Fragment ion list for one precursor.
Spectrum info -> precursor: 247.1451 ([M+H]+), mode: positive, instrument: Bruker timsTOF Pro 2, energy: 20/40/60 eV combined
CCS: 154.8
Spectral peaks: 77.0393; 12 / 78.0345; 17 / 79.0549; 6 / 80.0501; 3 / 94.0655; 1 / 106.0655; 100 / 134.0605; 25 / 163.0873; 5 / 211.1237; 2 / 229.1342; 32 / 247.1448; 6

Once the [M+H]+ adduct is accounted for, M = 247.1451 - 1.0073 = 246.1378 Da.
Within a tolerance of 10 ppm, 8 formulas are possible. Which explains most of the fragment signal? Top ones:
C7H18N8S +1.3 ppm, 53%
C14H18N2O2 +4.0 ppm, 83%
C9H19ClN6 +7.5 ppm, 6%
In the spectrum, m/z 229.1342 is attributed to C14H17N2O+ from C14H18N2O2, which C7H18N8S cannot reproduce.
Looks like C14H18N2O2 is the answer: fragments fit, +4.0 ppm, RDBE 7.
Which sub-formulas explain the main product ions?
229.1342 C14H17N2O+, loss of water (H2O)
134.0605 C8H8NO+, loss of C6H11NO
106.0655 C7H8N+, loss of C7H11NO2
78.0345 C5H4N+, loss of C9H15NO2
77.0393 C6H5+, loss of C8H14N2O2
Possible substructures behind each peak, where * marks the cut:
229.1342 *C1CN(C(=O)c2ncccc2CC)CC12CC2
134.0605 *C(=O)c1ncccc1CC
106.0655 *c1ncccc1CC
78.0345 *c1cccnc1*
So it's CCc1cccnc1C(=O)N1CC(O)C2(CC2)C1, which fits C14H18N2O2.
Some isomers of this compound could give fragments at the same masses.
